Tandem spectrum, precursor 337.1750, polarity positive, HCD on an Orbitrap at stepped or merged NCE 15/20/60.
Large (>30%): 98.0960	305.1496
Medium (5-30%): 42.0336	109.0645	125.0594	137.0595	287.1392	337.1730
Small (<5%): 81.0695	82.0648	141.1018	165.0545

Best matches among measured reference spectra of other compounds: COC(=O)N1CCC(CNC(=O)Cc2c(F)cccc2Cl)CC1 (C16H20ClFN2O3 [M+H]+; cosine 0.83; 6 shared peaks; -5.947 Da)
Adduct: [M+H]+
Candidate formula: C17H24N2O5
Interpreted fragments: 305.1496 C16H21N2O4+, 287.1392 C16H19N2O3+, 137.0595 C8H9O2+, 125.0594 C7H9O2+, 98.0960 C6H12N+
Library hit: methyl 4-((2-(3-methoxyphenoxy)acetamido)methyl)piperidine-1-carboxylate
Suggested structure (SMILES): COC(=O)N1CCC(CNC(=O)COc2cccc(OC)c2)CC1
